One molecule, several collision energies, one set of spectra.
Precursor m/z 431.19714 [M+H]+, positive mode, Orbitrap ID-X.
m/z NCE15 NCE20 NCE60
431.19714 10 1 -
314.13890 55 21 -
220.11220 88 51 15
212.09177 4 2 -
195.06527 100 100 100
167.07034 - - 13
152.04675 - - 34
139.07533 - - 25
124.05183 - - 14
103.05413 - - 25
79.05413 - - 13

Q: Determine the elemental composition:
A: C26H26N2O4
Q: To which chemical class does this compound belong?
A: Indoles and derivatives
Q: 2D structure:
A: COc1cc(C(=O)NCC(c2ccccc2)c2c[nH]c3ccccc23)cc(OC)c1OC
